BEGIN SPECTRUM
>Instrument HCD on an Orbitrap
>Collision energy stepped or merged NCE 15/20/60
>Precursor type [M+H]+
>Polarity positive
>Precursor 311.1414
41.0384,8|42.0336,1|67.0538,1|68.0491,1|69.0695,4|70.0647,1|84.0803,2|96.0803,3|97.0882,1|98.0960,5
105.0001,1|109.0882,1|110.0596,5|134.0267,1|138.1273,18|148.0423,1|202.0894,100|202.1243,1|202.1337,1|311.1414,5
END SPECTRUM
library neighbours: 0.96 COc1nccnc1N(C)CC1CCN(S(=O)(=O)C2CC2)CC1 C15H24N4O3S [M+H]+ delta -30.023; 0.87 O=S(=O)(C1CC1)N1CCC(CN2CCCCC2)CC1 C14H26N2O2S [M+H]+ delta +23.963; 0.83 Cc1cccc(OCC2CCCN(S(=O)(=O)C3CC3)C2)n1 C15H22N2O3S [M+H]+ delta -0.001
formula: C15H22N2O3S
rdbe: 6
smiles: Cc1cnccc1OCC1CCN(S(=O)(=O)C2CC2)CC1
